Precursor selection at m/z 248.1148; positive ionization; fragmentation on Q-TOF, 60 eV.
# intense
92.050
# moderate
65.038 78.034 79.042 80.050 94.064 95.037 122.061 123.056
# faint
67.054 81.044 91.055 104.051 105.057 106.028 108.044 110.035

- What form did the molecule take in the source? [M+H]+
- Anyone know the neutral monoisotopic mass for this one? 247.1069
- Best-matching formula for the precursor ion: C11H14N5O2+
- Label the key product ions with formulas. 123.056 C6H7N2O+, 122.061 C7H8NO+, 95.037 C3H3N4+, 94.064 C6H8N+, 92.050 C6H6N+, 80.050 C5H6N+, 79.042 C5H5N+, 78.034 C5H4N+
- Note: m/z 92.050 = C6H6N+
- Interpret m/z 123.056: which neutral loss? C5H7N3O
- Which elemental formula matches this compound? C11H13N5O2
- double_bond_equivalents: 8
- Functional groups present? methoxy; urea; pyridine; pyrazole
- Structure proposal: c1(NC(=O)NCc2cccnc2OC)cn[nH]c1
- Exam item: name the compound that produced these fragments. 1-[(2-methoxypyridin-3-yl)methyl]-3-(1H-pyrazol-4-yl)urea
